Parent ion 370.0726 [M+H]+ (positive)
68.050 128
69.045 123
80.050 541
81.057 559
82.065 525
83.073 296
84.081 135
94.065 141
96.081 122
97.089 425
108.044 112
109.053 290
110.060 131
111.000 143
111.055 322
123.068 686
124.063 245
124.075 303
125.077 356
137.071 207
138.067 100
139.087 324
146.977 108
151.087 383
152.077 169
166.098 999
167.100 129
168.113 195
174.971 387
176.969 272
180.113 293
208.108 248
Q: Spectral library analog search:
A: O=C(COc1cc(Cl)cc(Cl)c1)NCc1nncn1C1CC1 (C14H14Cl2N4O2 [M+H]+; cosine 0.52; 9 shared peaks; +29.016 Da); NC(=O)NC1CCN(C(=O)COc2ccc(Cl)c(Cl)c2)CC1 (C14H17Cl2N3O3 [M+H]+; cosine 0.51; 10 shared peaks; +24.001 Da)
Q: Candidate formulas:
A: C10H14F2N5O6P (+0.9 ppm), C16H17Cl2N3O3 (+1.7 ppm), C10H19Cl2F2N3O5 (-4.5 ppm), C8H18ClF2N5O5S (-8.7 ppm), C8H18Cl2FN5O6 (+9.5 ppm); 142 CHNOPSFCl formulas within 10 ppm
Q: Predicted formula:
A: C16H17Cl2N3O3
Q: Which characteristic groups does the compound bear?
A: amide, benzene ring, piperidine, aryl chloride
Q: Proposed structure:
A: Cc1noc(C2CCCN(C(=O)COc3ccc(Cl)cc3Cl)C2)n1
Q: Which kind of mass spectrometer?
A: Bruker timsTOF Pro 2
Q: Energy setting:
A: 40 eV
Q: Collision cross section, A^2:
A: 178.8
